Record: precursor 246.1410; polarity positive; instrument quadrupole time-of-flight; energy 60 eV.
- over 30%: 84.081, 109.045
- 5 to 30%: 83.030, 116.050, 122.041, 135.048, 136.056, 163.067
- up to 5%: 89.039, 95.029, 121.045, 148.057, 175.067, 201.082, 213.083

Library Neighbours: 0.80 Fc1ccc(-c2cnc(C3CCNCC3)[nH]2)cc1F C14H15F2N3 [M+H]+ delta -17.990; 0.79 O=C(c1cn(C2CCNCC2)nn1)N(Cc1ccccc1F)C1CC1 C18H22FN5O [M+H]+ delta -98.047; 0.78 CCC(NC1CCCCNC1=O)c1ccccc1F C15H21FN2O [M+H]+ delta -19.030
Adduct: [M+H]+
Candidate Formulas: C14H16FN3 (+3.7 ppm), C13H21ClFN (-3.8 ppm), C8H18F3N3O2 (-5.7 ppm); 4 CHNOPSFCl formulas within 10 ppm
Formula: C14H16FN3
Fragments: 213.083 C13H10FN2+, 163.067 C9H8FN2+, 116.050 C8H6N+, 109.045 C7H6F+, 84.081 C5H10N+
Diagnostic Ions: 109.045 = fluorobenzyl, 84.081 = tetrahydropyridinium (piperidine type)
Smiles: c1ccc(F)cc1-c1c[nH]c(C2CCCCN2)n1
Name: 2-[4-(3-fluorophenyl)-1H-imidazol-2-yl]piperidine
